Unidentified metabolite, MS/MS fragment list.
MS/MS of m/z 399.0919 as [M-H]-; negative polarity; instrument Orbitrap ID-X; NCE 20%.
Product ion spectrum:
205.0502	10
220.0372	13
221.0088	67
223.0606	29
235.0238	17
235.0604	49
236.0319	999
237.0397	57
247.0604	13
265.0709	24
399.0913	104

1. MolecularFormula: C17H20O11
2. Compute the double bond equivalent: 8
3. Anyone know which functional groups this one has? phenol, alcohol, methoxy, glycoside, benzene ring
4. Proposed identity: 5-Hydroxyisofraxidin 7-beta-D-Glucoside
5. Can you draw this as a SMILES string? COc1c(OC2OC(CO)C(O)C(O)C2O)c(OC)c2oc(=O)ccc2c1O
